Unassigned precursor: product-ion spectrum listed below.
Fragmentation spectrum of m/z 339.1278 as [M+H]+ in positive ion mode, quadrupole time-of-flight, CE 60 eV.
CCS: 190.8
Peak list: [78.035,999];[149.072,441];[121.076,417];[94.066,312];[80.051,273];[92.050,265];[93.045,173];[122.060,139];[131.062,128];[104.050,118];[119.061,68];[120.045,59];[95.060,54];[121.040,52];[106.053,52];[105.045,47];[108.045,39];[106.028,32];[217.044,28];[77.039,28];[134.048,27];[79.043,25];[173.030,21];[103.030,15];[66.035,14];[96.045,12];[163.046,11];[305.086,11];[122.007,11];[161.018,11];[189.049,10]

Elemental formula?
C18H18N4OS
Please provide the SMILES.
CN(C)c1ncccc1C(=O)Nc1ccc2nc(C3CC3)sc2c1
Name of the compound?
N-(2-cyclopropyl-1,3-benzothiazol-6-yl)-2-(dimethylamino)pyridine-3-carboxamide
